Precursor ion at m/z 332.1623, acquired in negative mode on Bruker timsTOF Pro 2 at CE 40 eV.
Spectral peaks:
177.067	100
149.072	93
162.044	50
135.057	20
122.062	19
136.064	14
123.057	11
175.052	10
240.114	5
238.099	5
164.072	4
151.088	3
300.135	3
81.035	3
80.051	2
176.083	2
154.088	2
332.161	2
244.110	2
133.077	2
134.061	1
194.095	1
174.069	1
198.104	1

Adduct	[M-H]-
Formula	C17H23N3O4
Smiles	COCC(NC(=O)CCc1c(C)nc(C)[nH]c1=O)c1ccc(C)o1
